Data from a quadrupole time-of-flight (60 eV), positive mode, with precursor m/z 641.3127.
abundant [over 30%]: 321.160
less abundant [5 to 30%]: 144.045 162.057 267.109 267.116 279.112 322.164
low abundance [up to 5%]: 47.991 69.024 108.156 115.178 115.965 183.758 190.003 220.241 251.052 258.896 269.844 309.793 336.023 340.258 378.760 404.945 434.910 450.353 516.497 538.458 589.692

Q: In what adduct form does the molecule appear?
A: [2M+H]+
Q: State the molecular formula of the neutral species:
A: C20H20N2O2
Q: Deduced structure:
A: COc1cccc2c1CCCCN2C(=O)c1cccc(CC#N)c1
